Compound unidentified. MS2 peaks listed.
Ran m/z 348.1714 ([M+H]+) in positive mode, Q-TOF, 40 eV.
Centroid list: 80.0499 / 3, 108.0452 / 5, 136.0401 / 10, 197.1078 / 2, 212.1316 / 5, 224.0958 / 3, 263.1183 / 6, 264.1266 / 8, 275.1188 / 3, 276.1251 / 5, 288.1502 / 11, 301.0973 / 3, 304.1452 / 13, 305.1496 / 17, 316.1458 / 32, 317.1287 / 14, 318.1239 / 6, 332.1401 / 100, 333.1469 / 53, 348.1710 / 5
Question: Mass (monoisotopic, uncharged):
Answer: 347.1634
Question: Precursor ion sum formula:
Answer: C21H22N3O2+
Question: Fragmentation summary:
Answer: 333.1469 C20H19N3O2+; 332.1401 C20H18N3O2+; 317.1287 C20H17N2O2+; 316.1458 C20H18N3O+; 304.1452 C19H18N3O+
Question: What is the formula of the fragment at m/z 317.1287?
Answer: C20H17N2O2+
Question: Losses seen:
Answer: CH3 (a methyl radical) to 333.1469, CH5N (methylamine) to 317.1287
Question: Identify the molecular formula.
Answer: C21H21N3O2
Question: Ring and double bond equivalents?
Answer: 13
Question: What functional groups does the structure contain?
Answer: amide, aniline nitrogen, benzene ring, pyridine
Question: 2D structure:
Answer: CN(C)c1ccc(-c2cccc(NC(=O)c3ccn(C)c(=O)c3)c2)cc1
